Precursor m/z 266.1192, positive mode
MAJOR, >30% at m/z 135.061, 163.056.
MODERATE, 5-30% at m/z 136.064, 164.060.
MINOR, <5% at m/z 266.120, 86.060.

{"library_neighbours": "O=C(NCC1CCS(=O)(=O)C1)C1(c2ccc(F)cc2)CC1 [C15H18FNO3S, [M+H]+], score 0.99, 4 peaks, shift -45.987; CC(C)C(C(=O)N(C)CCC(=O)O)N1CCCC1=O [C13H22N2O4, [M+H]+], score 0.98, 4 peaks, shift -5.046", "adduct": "[M+H]+", "formula": "C14H16FNO3", "precursor_ion": "C14H17FNO3+", "fragments": "163.056 C10H8FO+, 135.061 C9H8F+", "groups": "carboxylic acid, amide, benzene ring, aryl fluoride", "smiles": "O=C(O)CCCNC(=O)C1(c2ccccc2F)CC1", "instrument": "Bruker timsTOF Pro 2", "collision_energy": "20 eV", "ccs": "157.4"}
